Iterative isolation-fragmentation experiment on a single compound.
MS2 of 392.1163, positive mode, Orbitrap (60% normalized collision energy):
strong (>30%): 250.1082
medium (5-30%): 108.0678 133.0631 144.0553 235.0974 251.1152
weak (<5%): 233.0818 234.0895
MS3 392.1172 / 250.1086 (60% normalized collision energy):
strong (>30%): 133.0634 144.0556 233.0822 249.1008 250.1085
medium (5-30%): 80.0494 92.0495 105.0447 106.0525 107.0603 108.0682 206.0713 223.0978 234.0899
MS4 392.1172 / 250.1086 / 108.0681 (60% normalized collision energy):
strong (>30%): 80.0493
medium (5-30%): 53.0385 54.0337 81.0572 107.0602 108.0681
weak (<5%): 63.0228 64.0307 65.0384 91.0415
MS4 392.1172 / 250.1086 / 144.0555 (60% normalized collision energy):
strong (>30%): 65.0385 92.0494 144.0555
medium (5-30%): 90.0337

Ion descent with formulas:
C20H18N5O2S+, minus C6H6O2S gives C14H12N5+, minus C8H4N3 gives C6H8N2+
C20H18N5O2S+, minus C6H6O2S gives C14H12N5+, minus C6H6N2 gives C8H6N3+
1. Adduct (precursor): [M+H]+
2. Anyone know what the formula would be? C20H17N5O2S
3. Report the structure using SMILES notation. c1(Nc2ccc(N)cc2)nc2ccccc2nc1NS(=O)(=O)c1ccccc1
